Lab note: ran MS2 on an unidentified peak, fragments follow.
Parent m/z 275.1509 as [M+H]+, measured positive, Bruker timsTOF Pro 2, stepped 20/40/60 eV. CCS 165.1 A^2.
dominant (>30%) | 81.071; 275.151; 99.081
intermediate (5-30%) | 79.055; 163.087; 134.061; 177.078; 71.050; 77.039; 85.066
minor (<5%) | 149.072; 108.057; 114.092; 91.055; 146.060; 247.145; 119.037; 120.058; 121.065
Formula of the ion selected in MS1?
C14H19N4O2+
Annotate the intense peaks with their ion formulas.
177.078 C8H9N4O+; 108.057 C5H6N3+; 99.081 C6H11O+; 85.066 C5H9O+; 81.071 C6H9+; 79.055 C6H7+; 77.039 C6H5+; 71.050 C4H7O+
What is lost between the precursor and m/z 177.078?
C6H10O
Best-fit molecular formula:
C14H18N4O2
Notes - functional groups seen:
methoxy; benzene ring
Proposed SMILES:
COc1cccc(-c2nnn(CCC3CCCO3)n2)c1
Compound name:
5-(3-methoxyphenyl)-2-[2-(oxolan-2-yl)ethyl]-2H-1,2,3,4-tetrazole
